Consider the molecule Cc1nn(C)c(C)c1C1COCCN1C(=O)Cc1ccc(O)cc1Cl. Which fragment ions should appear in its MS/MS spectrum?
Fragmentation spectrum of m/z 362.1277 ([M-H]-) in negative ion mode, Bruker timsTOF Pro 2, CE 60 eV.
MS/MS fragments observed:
mz = 77.040,105.035,109.077,117.033,118.030,131.036,132.044,144.045,144.052,146.025,159.033,160.040,160.049,161.048,173.049
I = 4,11,52,4,5,23,8,25,4,60,91,100,16,4,9
ion = C6H5-,-,C6H9N2-,C8H5O-,C7H4NO-,-,C8H6NO-,-,-,-,-,C9H6NO2-,-,-,-
